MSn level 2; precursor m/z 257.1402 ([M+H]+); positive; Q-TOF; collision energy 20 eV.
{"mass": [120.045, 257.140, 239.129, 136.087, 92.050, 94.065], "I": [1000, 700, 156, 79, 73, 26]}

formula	C14H16N4O
groups	amide, aniline nitrogen, pyridine
smiles	Cc1ccc(C(=O)Nc2cccnc2N(C)C)cn1
name	N-[2-(dimethylamino)pyridin-3-yl]-6-methylpyridine-3-carboxamide
